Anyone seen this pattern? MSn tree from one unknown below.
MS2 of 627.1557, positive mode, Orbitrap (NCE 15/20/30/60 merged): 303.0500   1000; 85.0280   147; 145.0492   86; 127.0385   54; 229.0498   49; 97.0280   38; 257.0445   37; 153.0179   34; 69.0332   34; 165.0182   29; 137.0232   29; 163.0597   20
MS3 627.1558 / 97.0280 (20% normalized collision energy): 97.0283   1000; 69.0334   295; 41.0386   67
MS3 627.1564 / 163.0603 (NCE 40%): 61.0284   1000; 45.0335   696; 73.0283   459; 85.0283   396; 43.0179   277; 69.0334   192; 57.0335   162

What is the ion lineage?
C27H31O17+, minus C22H26O15 gives C5H5O2+
C27H31O17+, minus C21H20O12 gives C6H11O5+
Q: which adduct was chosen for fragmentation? [M+H]+. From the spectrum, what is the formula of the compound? C27H30O17. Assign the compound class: Flavonoid glycosides. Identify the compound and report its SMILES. O=c1c(OC2OC(CO)C(OC3OC(CO)C(O)C(O)C3O)C(O)C2O)c(-c2ccc(O)c(O)c2)oc2cc(O)cc(O)c12.
